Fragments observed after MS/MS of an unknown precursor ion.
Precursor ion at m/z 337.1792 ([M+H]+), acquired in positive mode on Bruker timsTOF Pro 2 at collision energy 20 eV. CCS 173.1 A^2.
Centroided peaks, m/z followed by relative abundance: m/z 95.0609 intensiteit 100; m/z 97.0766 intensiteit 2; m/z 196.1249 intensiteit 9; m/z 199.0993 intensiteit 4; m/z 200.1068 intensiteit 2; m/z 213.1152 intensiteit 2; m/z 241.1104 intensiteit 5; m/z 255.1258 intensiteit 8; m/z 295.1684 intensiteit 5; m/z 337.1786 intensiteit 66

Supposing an [M+H]+ ion, M works out to 337.1792 - 1.0073 = 336.1719 Da.
Formula: C15H21FN6O2, +2.7 ppm, RDBE 8 (one of 40 candidates at 10 ppm).
Subformula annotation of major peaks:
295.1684 C13H20FN6O+, loss of C2H2O
255.1258 C11H16FN4O2+, loss of C4H6N2
241.1104 C10H14FN4O2+, loss of C5H8N2
199.0993 C8H12FN4O+, loss of C7H10N2O
196.1249 C10H15FN3+, loss of C5H7N3O2
Identified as N(C)(CC1CC(F)CN1Cc1ccnn1C)C(=O)c1noc(C)n1 (molecular formula C15H21FN6O2).
